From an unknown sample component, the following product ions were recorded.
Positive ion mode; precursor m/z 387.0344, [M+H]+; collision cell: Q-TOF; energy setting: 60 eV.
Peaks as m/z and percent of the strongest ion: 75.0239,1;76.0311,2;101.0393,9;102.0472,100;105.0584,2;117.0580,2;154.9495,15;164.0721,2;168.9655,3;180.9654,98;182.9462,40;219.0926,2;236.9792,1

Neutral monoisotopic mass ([M+H]+): 387.0344 - 1.0073 = 386.0271 Da
The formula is C18H15BrN2O3 (+1.3 ppm, RDBE 12).
Fragment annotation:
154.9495 C6H4Br+, loss of C12H12N2O3
101.0393 C8H5+, loss of C10H11BrN2O3
Putative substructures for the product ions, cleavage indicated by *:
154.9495 *c1ccccc1Br
ID: COC(=O)c1cccc(NCc2ncc(-c3ccccc3Br)o2)c1  FORMULA: C18H15BrN2O3
